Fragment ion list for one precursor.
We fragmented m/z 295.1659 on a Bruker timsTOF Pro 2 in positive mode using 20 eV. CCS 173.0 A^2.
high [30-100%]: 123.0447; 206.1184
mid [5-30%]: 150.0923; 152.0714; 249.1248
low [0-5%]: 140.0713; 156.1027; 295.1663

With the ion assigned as [M+H]+, the free molecule has mass 295.1659 - 1.0073 = 294.1586.
Candidates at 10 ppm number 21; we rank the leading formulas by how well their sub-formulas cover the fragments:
C15H22N2O4 +2.3 ppm, 100%
C8H19FN8O3 +7.5 ppm, 50%
C9H23N6O3P +5.8 ppm, 48%
C10H23ClN6O2 +5.2 ppm, 46%
C8H22N8O2S -0.1 ppm, 8%
Formula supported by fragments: C15H22N2O4, +2.3 ppm, RDBE 6.
Breaking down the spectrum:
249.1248 C13H17N2O3+, loss of ethanol (C2H6O)
206.1184 C12H16NO2+, loss of C3H7NO2
156.1027 C8H14NO2+, loss of C7H9NO2
152.0714 C8H10NO2+, loss of C7H13NO2
150.0923 C9H12NO+, loss of C6H11NO3
140.0713 C7H10NO2+, loss of C8H13NO2
123.0447 C7H7O2+, loss of C8H16N2O2
Assign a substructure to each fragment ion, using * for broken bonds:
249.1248 *C(=O)NC(CNC(=O)c1ccc(CC)o1)C1CC1
206.1184 *C(CNC(=O)c1ccc(CC)o1)C1CC1
156.1027 *CC(NC(=O)OCC)C1CC1
152.0714 *CNC(=O)c1ccc(CC)o1
Conclusion: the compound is C1(C(CNC(=O)c2ccc(CC)o2)NC(=O)OCC)CC1, formula C15H22N2O4.
